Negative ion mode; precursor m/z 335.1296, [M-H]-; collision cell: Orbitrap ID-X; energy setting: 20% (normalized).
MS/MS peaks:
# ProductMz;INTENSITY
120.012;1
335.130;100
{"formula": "C14H20N6O2S", "smiles": "Cn1ncc2c(N3CCC(NS(=O)(=O)C4CC4)CC3)ncnc21"}
